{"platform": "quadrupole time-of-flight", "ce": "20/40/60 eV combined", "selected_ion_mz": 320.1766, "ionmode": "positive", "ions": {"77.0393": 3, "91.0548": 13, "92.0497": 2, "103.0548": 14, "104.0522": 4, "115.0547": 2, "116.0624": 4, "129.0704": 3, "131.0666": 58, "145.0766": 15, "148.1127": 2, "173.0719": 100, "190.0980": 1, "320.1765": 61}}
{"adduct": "[M+H]+", "neutral_mass": "319.1685", "formula": "C20H21N3O", "smiles": "O=C(CCc1nc2ccccc2[nH]1)NCC1(c2ccccc2)CC1"}
